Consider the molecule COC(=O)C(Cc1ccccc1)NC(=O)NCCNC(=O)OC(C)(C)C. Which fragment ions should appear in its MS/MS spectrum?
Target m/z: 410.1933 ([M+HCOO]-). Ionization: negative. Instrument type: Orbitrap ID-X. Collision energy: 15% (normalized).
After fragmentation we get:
44.998: 1000 CHO2- | 258.086: 91 | 332.159: 367
